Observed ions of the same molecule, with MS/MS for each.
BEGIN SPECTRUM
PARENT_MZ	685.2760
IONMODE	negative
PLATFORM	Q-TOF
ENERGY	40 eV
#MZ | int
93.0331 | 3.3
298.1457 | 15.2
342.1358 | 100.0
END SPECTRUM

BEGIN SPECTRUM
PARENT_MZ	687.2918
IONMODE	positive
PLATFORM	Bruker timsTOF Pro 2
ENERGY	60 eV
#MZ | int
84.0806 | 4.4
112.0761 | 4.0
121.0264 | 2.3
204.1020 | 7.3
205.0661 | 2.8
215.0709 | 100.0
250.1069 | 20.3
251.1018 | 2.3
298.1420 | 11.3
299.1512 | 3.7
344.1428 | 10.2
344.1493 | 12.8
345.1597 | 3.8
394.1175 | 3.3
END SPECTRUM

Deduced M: 343.1416 from 685.2760 as [2M-H]-, 343.1423 from 687.2918 as [2M+H]+.
Best-fit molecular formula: C19H21NO5. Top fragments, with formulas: from the [2M+H]+ precursor, 344.1493 C19H22NO5+; 298.1420 C18H20NO3+; 250.1069 C13H16NO4+; 215.0709 C13H11O3+; 204.1020 C12H14NO2+. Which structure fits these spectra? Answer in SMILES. Cc1oc(C(=O)N2CCC(C)(C(=O)O)C2)cc1COc1ccccc1.
